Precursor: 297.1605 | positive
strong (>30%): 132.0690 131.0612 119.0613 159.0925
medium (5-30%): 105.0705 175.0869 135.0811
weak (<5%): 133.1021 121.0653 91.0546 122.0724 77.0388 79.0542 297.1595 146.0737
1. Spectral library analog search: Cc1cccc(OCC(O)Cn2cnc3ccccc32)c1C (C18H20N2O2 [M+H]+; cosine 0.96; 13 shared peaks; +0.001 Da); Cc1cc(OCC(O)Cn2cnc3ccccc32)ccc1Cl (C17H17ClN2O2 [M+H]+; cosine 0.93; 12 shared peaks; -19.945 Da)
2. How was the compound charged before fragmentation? [M+H]+
3. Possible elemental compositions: C18H20N2O2 (+2.5 ppm), C8H18F2N8O2 (+3.9 ppm), C13H26FO4P (-6.9 ppm), C14H26ClFO3 (-7.5 ppm); 24 CHNOPSFCl formulas within 10 ppm
4. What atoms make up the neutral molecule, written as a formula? C18H20N2O2
5. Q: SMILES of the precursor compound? Cc1ccc(C)c(OCC(O)Cn2cnc3ccccc32)c1
6. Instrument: Bruker timsTOF Pro 2
7. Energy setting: 40 eV
8. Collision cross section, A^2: 172.0
